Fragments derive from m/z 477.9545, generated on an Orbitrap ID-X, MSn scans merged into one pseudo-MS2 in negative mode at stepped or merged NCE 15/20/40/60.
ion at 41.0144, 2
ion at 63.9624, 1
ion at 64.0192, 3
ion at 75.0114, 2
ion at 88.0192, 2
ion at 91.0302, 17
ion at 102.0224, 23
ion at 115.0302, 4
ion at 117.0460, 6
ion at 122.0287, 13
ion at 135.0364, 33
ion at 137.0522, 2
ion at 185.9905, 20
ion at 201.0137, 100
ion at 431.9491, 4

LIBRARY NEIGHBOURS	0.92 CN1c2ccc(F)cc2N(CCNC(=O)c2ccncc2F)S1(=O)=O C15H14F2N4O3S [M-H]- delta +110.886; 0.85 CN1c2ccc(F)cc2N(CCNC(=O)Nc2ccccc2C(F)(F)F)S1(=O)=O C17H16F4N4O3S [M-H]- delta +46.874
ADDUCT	[M+HCOO]-
FORMULA	C14H13BrFN3O3S2
FRAGMENTS	431.9491 C14H12BrFN3O3S2-; 201.0137 C7H6FN2O2S-; 135.0364 C7H4FN2-; 117.0460 C7H5N2-; 115.0302 C7H3N2-
SMILES	CN1c2ccc(F)cc2N(CCNC(=O)c2cc(Br)cs2)S1(=O)=O
